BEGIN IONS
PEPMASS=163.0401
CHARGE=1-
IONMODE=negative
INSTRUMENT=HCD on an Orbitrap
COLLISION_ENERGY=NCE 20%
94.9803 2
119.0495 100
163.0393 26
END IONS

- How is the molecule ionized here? [M-H]-
- Molecular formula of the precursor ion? C9H7O3-
- Molecular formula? C9H8O3
- RDBE: 6
- Known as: p-coumaric acid
- Structural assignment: c1(C=CC(=O)O)ccc(O)cc1
